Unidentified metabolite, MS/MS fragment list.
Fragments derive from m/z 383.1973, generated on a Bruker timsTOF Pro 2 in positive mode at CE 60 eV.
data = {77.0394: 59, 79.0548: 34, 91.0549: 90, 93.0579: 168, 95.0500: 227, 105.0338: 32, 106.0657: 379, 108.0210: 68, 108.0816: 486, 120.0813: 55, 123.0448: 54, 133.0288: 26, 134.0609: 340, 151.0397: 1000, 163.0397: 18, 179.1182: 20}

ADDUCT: [M+H]+
FORMULA: C22H26N2O4
SMILES: CCNC(=O)c1ccc(C)c(NC(=O)c2ccc(OC)cc2OCC2CC2)c1
